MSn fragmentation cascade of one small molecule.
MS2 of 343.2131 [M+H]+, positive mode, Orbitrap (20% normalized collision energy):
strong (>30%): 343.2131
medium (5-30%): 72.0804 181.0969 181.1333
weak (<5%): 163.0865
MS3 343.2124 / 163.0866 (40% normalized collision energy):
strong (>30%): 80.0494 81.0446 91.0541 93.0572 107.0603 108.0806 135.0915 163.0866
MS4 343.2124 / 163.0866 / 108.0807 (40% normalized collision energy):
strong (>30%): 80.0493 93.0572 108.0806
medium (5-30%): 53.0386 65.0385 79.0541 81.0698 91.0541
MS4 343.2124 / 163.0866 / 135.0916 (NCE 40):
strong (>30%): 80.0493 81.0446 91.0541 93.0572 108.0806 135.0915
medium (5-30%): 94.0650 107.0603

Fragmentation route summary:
C19H27N4O2+, minus C10H16N2O gives C9H11N2O+, minus C2HNO gives C7H10N+
C19H27N4O2+, minus C10H16N2O gives C9H11N2O+, minus CO gives C8H11N2+
Q: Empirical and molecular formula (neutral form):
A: C19H26N4O2
Q: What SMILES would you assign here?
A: CN(C)CCOc1ccc(NC(=O)c2n[nH]c3c2CCCCC3)cc1
